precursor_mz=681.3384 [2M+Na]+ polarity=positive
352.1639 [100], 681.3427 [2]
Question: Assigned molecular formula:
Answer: C18H23N3O3
Question: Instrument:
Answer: Bruker timsTOF Pro 2
Question: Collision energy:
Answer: 20 eV
Question: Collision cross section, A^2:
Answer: 256.4
